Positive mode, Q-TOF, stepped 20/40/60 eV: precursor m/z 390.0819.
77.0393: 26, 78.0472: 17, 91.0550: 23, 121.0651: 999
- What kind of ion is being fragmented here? [M+H]+
- Formula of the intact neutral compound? C18H20BrN3O2
- Are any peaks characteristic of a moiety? 121.0651 = methoxybenzyl, 91.0550 = benzyl/tropylium, 77.0393 = phenyl
- SMILES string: c1cc(OC)ccc1CN(CC(=O)Nc1ccc(Br)cn1)C1CC1
- What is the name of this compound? N-(5-bromopyridin-2-yl)-2-{cyclopropyl[(4-methoxyphenyl)methyl]amino}acetamide
